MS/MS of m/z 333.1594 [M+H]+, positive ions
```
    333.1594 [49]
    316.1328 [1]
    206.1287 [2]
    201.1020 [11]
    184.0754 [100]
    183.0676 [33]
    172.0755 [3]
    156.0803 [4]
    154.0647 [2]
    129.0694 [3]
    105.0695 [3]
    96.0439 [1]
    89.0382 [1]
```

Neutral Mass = 332.1525
Formula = C21H20N2O2
Rdbe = 13
Smiles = c1cc(CNC(=O)Cc2cccc(C)c2)cc(Oc2ccccn2)c1
Name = 2-(3-methylphenyl)-N-{[3-(pyridin-2-yloxy)phenyl]methyl}acetamide
Instrument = Orbitrap ID-X
Collision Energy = merged NCE 20/30/60
